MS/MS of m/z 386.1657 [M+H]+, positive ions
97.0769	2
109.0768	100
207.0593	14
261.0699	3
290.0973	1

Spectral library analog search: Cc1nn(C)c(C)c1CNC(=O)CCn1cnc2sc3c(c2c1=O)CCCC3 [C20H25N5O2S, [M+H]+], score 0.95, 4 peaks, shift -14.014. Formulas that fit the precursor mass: C17H30Cl2FNO3 (-0.7 ppm), C19H23N5O2S (+3.1 ppm), C13H25ClF5N3O2 (+7.5 ppm), C19H20FN5O3 (+8.8 ppm); 89 CHNOPSFCl formulas within 10 ppm. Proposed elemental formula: C19H23N5O2S. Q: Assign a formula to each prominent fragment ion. 261.0699 C13H13N2O2S+; 207.0593 C10H11N2OS+; 109.0768 C6H9N2+. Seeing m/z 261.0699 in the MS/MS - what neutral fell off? C6H11N3. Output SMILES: Cc1c(CNC(=O)CCn2cnc3sc4c(c3c2=O)CCCC4)cnn1C. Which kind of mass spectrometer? Bruker timsTOF Pro 2. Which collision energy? 40 eV. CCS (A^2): 181.4.
